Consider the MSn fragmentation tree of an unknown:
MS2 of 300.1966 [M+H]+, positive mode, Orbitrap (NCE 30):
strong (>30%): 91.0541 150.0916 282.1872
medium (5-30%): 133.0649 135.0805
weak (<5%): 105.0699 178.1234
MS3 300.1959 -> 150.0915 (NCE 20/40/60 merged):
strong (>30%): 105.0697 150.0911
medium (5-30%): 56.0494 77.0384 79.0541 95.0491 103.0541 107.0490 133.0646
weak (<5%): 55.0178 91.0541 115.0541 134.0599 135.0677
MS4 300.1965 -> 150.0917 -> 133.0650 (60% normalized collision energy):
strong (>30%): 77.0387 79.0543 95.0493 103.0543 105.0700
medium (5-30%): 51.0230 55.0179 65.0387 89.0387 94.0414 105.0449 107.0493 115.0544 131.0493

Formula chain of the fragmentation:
C19H26NO2+ -(C10H14O)-> C9H12NO+ -(H3N)-> C9H9O+
Formula: C19H25NO2
Can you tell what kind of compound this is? Benzenoids > Benzene and substituted derivatives > Phenylpropanes
Structure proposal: CC(CCc1ccccc1)NC(C)C(O)c1ccc(O)cc1
Identified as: Lopac-N-153
